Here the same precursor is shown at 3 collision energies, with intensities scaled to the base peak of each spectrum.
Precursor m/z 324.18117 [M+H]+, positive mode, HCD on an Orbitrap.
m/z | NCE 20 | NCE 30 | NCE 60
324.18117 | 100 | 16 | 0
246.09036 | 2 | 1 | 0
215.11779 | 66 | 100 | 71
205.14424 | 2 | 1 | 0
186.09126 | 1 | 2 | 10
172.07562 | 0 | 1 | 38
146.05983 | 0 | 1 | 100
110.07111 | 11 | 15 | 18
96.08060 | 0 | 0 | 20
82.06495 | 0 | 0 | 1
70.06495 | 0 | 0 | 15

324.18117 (C18H22N5O+) is most intense at low collision energy but is overtaken by 146.05983 (C9H8NO+) at high collision energy.
1. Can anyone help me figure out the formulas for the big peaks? 215.11779 C13H15N2O+, 172.07562 C11H10NO+, 146.05983 C9H8NO+, 110.07111 C5H8N3+, 96.08060 C6H10N+, 70.06495 C4H8N+
2. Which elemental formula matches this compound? C18H21N5O
3. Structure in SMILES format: c1ccc2oc(C3CCCN(Cc4nnc5n4CCC5)C3)nc2c1
